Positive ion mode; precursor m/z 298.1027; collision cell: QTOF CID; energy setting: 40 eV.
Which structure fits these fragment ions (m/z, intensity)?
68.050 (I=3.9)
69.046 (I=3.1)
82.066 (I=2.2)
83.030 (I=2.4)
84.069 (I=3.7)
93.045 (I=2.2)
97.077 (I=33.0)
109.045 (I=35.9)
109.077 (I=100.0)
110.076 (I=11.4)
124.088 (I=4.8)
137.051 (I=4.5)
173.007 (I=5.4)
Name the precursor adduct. [M+H]+
Which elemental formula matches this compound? C13H16FN3O2S
Structure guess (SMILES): Cc1ccc(S(=O)(=O)NCc2c(C)n[nH]c2C)cc1F
